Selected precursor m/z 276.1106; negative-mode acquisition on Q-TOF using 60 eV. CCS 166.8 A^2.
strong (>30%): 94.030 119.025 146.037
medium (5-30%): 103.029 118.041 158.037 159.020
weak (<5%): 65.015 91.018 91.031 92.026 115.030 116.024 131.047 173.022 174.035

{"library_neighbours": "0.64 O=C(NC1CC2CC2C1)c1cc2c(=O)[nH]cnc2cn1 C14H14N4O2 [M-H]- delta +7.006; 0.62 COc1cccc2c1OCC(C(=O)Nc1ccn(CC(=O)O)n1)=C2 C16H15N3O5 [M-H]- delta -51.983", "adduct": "[M-H]-", "formula": "C12H15N5O3", "smiles": "CCOCC(=O)Nc1ccc(OC)c(-n2cnnn2)c1"}
